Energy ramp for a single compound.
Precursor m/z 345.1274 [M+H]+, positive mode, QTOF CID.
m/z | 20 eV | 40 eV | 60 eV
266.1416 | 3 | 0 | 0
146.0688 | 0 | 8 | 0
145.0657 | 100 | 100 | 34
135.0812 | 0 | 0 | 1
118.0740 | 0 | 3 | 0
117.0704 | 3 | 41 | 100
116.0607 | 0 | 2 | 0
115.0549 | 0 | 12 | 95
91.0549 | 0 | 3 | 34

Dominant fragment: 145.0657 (C10H9O+) at low energy, 117.0704 (C9H9+) at high energy.
1. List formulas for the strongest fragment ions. 145.0657 C10H9O+; 117.0704 C9H9+; 115.0549 C9H7+; 91.0549 C7H7+
2. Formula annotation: C18H20N2O3S
3. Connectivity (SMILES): Cc1ccc(NS(C)(=O)=O)c(NC(=O)c2cccc3c2CCC3)c1
4. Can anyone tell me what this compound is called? N-(2-methanesulfonamido-5-methylphenyl)-2,3-dihydro-1H-indene-4-carboxamide
